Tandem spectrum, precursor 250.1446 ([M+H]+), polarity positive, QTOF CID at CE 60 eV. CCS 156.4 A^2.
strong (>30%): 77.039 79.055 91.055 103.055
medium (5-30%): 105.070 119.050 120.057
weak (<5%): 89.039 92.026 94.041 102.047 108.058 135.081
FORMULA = C14H19NO3
GROUPS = carboxylic acid; methoxy; tertiary amine; benzene ring; pyrrolidine
SMILES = COc1ccc(CCN2CCCC2C(=O)O)cc1
NAME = (2R)-1-[2-(4-methoxyphenyl)ethyl]pyrrolidine-2-carboxylic acid
